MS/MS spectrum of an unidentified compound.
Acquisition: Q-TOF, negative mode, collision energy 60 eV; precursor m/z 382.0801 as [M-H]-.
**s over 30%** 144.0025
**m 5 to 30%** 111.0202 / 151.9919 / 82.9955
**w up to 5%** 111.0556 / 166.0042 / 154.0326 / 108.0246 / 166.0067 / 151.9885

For [M-H]- the neutral molecule weighs 382.0801 + 1.0073 = 383.0874.
Elemental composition C17H19ClFN3O2S (+0.8 ppm, RDBE 9), picked from 152 formulas within 10 ppm.
Observed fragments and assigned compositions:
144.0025 C6H4ClFN-, loss of C11H14N2O2S
82.9955 C4H3S-, loss of C13H15ClFN3O2
Fragment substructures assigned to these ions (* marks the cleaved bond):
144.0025 *Nc1cc(Cl)ccc1F
82.9955 *c1cccs1
Structure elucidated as c1(Cl)ccc(F)c(NC(=O)CN(CC)CC(=O)NCc2cccs2)c1; its formula is C17H19ClFN3O2S.
